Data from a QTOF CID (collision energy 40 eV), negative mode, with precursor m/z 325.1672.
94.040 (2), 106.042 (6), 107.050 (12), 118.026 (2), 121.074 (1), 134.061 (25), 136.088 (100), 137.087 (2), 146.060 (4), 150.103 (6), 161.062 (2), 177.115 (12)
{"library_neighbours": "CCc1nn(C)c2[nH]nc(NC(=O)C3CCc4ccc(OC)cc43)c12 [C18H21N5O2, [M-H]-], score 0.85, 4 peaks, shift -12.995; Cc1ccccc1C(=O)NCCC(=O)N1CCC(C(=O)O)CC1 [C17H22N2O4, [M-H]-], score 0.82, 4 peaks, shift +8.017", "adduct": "[M-H]-", "candidate_formulas": "C18H22N4O2 (+0.6 ppm), C13H25F3N4S (-2.2 ppm), C10H26N6O4S (+2.6 ppm), C12H27ClN4O4 (+7.3 ppm); 32 CHNOPSFCl formulas within 10 ppm", "formula": "C18H22N4O2", "fragments": "177.115 C9H13N4-, 150.103 C8H12N3-, 146.060 C9H8NO-, 136.088 C7H10N3-, 134.061 C8H8NO-, 107.050 C7H7O-, 106.042 C5H4N3-", "smiles": "CC(C)c1nccc(NCCN2Cc3ccccc3OCC2=O)n1"}
